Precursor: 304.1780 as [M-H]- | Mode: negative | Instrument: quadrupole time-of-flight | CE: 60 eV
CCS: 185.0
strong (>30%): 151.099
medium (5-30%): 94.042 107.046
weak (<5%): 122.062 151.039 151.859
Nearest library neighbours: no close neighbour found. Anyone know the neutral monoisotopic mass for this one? 305.1852. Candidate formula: C15H23N5O2. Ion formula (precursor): C15H22N5O2-. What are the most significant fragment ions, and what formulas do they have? 151.099 C7H11N4-, 122.062 C7H8NO-, 94.042 C4H4N3-. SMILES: N(C)C(=O)c1nc(C2CCN(C(=O)CC3CC3C)CC2)n[nH]1. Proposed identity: N-methyl-3-{1-[2-(2-methylcyclopropyl)acetyl]piperidin-4-yl}-1H-1,2,4-triazole-5-carboxamide.
